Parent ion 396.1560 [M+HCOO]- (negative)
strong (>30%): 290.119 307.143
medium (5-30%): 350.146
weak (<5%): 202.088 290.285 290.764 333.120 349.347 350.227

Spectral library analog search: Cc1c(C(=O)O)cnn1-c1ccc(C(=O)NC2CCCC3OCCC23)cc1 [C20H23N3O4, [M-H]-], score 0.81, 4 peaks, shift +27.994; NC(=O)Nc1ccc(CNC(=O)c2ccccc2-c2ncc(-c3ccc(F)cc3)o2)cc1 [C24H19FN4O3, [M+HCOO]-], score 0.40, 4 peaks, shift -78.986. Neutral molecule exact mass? 351.1583. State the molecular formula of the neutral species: C20H21N3O3. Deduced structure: c12ccccc1cc(C(C)NC(=O)CC(NC(N)=O)c1ccccc1)o2. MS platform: Bruker timsTOF Pro 2. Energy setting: 20 eV. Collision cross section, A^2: 272.1.
